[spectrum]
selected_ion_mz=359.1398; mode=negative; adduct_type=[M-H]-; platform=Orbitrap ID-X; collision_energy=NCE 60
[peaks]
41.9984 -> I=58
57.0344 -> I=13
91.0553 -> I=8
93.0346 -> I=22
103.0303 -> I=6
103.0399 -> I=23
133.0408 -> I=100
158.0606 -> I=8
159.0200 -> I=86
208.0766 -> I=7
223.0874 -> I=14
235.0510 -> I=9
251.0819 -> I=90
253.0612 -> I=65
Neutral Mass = 360.1474
Candidate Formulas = C22H20N2O3 (-0.9 ppm), C18H24F3O2P (+1.3 ppm), C12H26FN2O7P (+2.5 ppm); 43 CHNOPSFCl formulas within 5 ppm
Formula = C22H20N2O3
Smiles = C(=O)(Nc1cccc(NC(=O)c2ccccc2OC)c1)c1cccc(C)c1
